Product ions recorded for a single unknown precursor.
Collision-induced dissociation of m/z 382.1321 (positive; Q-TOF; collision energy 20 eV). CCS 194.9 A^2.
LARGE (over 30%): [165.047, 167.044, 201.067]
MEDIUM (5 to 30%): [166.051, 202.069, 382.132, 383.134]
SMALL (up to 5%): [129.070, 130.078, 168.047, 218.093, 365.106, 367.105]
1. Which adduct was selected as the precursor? [M+H]+
2. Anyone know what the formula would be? C21H20ClN3O2
3. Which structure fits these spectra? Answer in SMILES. O=C(CCc1nc2ccccc2c(=O)[nH]1)NC(c1ccc(Cl)cc1)C1CC1
4. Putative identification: N-[(4-chlorophenyl)(cyclopropyl)methyl]-3-(4-oxo-3,4-dihydroquinazolin-2-yl)propanamide
